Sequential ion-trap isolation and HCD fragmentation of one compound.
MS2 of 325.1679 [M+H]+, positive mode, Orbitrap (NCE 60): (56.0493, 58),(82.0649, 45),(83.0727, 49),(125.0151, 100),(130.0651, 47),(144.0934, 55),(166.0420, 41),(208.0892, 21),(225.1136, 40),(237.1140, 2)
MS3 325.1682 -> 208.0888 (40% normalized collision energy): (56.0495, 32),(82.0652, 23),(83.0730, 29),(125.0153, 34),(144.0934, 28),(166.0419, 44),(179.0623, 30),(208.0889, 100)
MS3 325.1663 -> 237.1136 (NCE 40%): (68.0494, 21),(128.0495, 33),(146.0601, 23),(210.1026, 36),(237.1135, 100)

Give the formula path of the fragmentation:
C17H26ClN2O2+ -(C5H11NO2)-> C12H15ClN+
C17H26ClN2O2+ -(C4H8O2)-> C13H18ClN2+
Formula: C17H25ClN2O2
Smiles: CC(C)CNC(=O)N1CCC(C(O)c2ccc(Cl)cc2)CC1
